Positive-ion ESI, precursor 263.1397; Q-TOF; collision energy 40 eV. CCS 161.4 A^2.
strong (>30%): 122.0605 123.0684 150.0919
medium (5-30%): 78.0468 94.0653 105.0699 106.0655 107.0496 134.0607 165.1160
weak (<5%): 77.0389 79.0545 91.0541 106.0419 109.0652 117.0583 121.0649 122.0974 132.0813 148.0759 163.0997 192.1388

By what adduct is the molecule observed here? [M+H-NH3]+
Give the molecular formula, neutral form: C14H21N3O3
Putative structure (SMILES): CCCOc1cc(C)ccc1NC(C)C(=O)NC(N)=O
